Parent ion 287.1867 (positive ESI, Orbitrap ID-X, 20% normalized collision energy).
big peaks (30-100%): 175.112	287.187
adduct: [M+H]+
neutral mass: 286.1794
precursor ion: C16H23N4O+
formula: C16H22N4O
smiles: CCn1cnnc1NC(=O)c1ccc(C(C)(C)CC)cc1
